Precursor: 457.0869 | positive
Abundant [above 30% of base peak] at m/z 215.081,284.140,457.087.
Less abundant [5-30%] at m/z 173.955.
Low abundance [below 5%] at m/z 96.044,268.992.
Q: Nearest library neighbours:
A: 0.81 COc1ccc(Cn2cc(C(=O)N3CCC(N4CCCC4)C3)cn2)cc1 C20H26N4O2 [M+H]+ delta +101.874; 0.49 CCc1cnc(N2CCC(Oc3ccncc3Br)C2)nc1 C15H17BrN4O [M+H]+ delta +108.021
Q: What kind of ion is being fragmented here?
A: [M+H]+
Q: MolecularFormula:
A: C21H21BrN4O3
Q: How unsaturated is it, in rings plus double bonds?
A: 13
Q: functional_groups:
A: amide; methoxy; benzene ring; pyridine; pyrrolidine; pyrazole; aryl bromide
Q: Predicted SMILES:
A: COc1cccc(-c2cc(C(=O)N3CCC(Oc4ncccc4Br)C3)n(C)n2)c1
Q: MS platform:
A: Orbitrap ID-X
Q: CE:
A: NCE 20
